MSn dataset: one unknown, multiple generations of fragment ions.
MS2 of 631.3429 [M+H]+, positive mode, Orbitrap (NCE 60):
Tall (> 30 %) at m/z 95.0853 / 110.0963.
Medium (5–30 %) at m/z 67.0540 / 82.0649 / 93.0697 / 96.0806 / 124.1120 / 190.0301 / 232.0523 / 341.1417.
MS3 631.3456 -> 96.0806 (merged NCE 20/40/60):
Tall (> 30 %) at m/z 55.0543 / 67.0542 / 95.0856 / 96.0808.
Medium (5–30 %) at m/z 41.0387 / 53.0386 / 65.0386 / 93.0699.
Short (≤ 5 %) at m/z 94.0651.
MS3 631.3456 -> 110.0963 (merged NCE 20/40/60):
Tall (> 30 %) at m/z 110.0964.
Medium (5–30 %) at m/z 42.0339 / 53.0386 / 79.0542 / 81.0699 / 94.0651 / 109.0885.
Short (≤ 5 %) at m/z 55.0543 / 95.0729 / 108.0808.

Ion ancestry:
C32H48FN6O4S+ -(C26H38FN5O4S)-> C6H10N+
C32H48FN6O4S+ -(C25H36FN5O4S)-> C7H12N+
What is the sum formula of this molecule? C32H47FN6O4S
Identify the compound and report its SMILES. C1CC2(CCN1CC1CCC(NS(=O)(=O)CC)CC1)CN(c1ncncc1Oc1ccc(F)cc1C(=O)N(CC)C(C)C)C2
